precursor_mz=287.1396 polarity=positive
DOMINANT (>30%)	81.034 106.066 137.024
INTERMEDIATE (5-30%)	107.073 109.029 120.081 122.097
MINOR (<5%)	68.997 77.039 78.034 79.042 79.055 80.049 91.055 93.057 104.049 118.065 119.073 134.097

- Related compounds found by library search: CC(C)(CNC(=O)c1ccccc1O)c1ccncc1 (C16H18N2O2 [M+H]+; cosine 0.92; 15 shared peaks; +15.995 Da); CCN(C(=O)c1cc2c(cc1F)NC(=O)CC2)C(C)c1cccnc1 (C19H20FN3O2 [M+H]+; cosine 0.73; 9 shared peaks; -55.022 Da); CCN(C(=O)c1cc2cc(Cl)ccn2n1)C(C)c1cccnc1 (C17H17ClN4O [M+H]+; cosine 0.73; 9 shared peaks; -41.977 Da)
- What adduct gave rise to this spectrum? [M+H]+
- Possible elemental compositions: C16H18N2O3 (+2.0 ppm), C15H23ClO3 (-4.4 ppm), C12H22F3O2P (+4.8 ppm), C11H18F4N2O2 (+6.6 ppm), C11H24F2N2S2 (-9.0 ppm); 31 CHNOPSFCl formulas within 10 ppm
- Neutral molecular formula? C16H18N2O3
- Compound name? 2,4-dihydroxy-N-[2-methyl-2-(pyridin-4-yl)propyl]benzamide
- Translate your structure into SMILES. CC(C)(CNC(=O)c1ccc(O)cc1O)c1ccncc1
- Which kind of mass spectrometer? Bruker timsTOF Pro 2
- CE: 60 eV
- CCS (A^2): 169.2
